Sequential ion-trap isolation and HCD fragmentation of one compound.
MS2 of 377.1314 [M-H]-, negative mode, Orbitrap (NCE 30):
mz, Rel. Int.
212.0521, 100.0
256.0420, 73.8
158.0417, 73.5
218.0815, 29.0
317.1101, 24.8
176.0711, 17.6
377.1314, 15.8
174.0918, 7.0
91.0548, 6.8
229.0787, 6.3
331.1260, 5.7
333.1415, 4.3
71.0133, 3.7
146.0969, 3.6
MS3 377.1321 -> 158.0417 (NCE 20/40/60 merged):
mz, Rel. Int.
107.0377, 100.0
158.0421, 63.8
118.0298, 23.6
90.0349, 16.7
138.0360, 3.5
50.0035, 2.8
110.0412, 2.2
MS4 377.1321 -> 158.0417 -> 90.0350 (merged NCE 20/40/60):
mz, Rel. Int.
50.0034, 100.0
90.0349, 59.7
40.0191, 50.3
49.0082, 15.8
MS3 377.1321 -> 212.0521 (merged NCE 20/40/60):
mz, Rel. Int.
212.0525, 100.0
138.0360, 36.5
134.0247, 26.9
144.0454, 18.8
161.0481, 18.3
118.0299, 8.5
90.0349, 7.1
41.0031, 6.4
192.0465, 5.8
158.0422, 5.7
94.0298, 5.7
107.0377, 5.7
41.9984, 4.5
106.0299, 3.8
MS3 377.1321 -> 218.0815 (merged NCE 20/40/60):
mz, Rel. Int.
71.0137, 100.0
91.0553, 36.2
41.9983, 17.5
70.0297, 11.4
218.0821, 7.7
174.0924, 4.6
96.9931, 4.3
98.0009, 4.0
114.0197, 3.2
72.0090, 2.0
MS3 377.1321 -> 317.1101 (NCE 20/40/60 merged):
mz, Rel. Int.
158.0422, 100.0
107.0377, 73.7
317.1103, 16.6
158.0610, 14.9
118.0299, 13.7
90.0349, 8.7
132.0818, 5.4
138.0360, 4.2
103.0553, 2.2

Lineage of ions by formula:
C19H19F2N2O4- -(C7H7F2NO)-> C12H12NO3-
C19H19F2N2O4- -(C2H4O2)-> C17H15F2N2O2-
Formula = C19H20F2N2O4
Smiles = OC(=O)C(CC(=O)Nc1ccc(OC(F)F)cc1)NCCc1ccccc1
